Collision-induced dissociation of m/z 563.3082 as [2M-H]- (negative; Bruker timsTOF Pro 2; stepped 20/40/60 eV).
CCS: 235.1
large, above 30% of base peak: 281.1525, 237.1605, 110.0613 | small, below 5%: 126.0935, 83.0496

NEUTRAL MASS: 282.1580
FORMULA: C14H22N2O4
SMILES: CC(C)(C)C(=O)N1CCN(C(=O)C2(C(=O)O)CC2)CC1
